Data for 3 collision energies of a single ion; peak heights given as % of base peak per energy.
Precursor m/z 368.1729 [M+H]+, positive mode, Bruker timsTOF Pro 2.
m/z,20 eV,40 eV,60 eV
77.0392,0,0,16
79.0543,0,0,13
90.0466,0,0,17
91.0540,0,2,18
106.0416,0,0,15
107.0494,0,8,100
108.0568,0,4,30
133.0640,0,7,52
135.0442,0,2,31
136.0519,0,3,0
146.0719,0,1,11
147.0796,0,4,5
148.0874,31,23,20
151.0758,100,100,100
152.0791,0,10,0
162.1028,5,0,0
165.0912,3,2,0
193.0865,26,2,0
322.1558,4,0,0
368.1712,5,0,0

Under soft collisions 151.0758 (C9H11O2+) leads; under hard collisions 107.0494 (C7H7O+) leads.
{"formula": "C19H21N5O3", "smiles": "COc1ccc(CCC(=O)Nc2cc(-n3cnnn3)ccc2C)cc1OC"}
